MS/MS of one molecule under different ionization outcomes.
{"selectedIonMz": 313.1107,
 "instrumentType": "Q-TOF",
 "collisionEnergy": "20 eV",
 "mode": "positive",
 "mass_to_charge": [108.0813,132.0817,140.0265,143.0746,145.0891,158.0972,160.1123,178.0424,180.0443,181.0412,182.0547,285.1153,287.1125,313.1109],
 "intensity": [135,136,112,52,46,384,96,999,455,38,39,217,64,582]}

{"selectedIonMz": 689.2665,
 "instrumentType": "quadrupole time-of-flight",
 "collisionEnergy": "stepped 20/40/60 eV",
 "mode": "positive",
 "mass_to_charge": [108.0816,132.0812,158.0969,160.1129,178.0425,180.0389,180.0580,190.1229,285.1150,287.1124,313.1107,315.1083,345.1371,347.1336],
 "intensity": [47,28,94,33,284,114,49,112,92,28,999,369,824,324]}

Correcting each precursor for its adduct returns 344.1296 from 313.1107 as [M+H-CH3OH]+, 344.1296 from 689.2665 as [2M+H]+.
1. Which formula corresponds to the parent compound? C19H21ClN2O2
2. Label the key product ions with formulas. from the [2M+H]+ precursor, 345.1371 C19H22ClN2O2+; 313.1107 C18H18ClN2O+; 190.1229 C12H16NO+; 178.0425 C10H9ClN+; 158.0969 C11H12N+
3. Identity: 1-(2-chlorophenyl)-3-{[3-(methoxymethyl)phenyl]amino}piperidin-2-one
4. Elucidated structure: COCc1cccc(NC2CCCN(c3ccccc3Cl)C2=O)c1
